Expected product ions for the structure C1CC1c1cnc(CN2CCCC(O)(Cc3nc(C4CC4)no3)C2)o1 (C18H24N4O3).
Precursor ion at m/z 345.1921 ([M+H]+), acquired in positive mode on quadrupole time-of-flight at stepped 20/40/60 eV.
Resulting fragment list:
96.081:13[C6H10N+] 110.097:11[C7H12N+] 112.076:74[C6H10NO+] 122.061:76[C7H8NO+] 236.140:80[C12H18N3O2+] 327.182:25[C18H23N4O2+] 345.193:100[C18H25N4O3+]
Collision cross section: 186.7
